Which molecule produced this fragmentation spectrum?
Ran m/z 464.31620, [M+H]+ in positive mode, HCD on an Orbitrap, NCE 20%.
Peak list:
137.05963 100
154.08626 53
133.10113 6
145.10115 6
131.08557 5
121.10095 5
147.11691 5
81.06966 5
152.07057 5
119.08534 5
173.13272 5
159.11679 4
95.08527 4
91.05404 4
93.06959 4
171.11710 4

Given [M+H]+, one obtains M = 464.31620 - 1.0073 = 463.3089 Da.
The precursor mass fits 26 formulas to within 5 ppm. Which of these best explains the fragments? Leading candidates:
C30H41NO3 +0.6 ppm, 100%
C27H42FNO4 -1.9 ppm, 100%
C25H42ClN5O +2.4 ppm, 100%
C24H42N5O2P +2.8 ppm, 100%
C23H38FN7O2 +3.9 ppm, 100%
Rather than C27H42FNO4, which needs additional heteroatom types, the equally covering C30H41NO3 is selected (+0.6 ppm, RDBE 11).
Annotated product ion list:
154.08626 C8H12NO2+, loss of C22H30O
145.10115 C11H13+, loss of C19H29NO3
137.05963 C8H9O2+, loss of C22H33NO
133.10113 C10H13+, loss of C20H29NO3
131.08557 C10H11+, loss of C20H31NO3
Bond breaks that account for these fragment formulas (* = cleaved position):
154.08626 *NCCc1ccc(O)c(O)c1
137.05963 *CCc1ccc(O)c(O)c1
133.10113 *C=CCC=CCC=CCC
Our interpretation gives dopamine-C22:6 (C30H41NO3): CCC=CCC=CCC=CCC=CCC=CCC=CCCC(=O)NCCc1ccc(O)c(O)c1
